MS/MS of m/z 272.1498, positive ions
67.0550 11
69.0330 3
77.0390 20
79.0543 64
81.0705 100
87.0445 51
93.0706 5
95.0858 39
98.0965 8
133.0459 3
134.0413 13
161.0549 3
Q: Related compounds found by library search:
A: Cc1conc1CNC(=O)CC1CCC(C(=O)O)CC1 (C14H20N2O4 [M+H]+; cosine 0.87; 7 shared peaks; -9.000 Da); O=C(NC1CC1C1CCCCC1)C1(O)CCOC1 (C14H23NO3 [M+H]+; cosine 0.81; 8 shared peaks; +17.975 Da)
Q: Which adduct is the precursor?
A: [M+H]+
Q: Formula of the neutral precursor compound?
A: C13H21NO5
Q: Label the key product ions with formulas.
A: 98.0965 C6H12N+, 95.0858 C7H11+, 93.0706 C7H9+, 87.0445 C4H7O2+, 81.0705 C6H9+, 79.0543 C6H7+, 77.0390 C6H5+, 67.0550 C5H7+
Q: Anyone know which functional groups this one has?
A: carboxylic acid, amide
Q: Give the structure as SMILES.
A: C1OCCOC1C(=O)NC1(CC(=O)O)CCCCC1
Q: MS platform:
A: Bruker timsTOF Pro 2
Q: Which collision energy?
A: 60 eV
Q: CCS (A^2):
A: 159.4
